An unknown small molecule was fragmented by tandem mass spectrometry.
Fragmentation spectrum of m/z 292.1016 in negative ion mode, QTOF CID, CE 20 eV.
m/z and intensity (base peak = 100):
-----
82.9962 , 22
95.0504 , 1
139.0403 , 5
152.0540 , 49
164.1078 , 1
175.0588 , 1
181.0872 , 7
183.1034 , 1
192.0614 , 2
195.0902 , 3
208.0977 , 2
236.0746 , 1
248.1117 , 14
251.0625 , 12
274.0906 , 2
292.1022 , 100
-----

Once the [M-H]- adduct is accounted for, M = 292.1016 + 1.0073 = 293.1089 Da.
Note: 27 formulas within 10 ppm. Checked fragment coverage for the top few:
C9H18F3NO6 +0.9 ppm, 94%
C15H19NO3S +1.1 ppm, 100%
C9H20N5O2PS +4.6 ppm, 100%
C12H17F2NO5 +4.8 ppm, 99%
C8H16FN7O2S +6.3 ppm, 100%
Candidate C15H19NO3S preferred (+1.1 ppm, RDBE 7); candidates such as C9H20N5O2PS achieve the same coverage only with more heteroatom kinds.
Consistent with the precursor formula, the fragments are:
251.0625 C12H13NO3S-, loss of C3H5
248.1117 C14H18NOS-, loss of carbon dioxide (CO2)
181.0872 C10H13O3-, loss of C5H5NS
152.0540 C8H10NS-, loss of C7H8O3
139.0403 C7H7O3-, loss of C8H11NS
82.9962 C4H3S-, loss of C11H15NO3
Portions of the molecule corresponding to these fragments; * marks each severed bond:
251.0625 *N(Cc1cccs1)C(=O)C1CCC(C(=O)O)C1
248.1117 *C1CCC(C(=O)N(CC=C)Cc2cccs2)C1
152.0540 *N(CC=C)Cc1cccs1
139.0403 *C(=O)C1CCC(C(=O)O)C1
In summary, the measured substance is C=CCN(Cc1cccs1)C(=O)C1CCC(C(=O)O)C1, of composition C15H19NO3S.
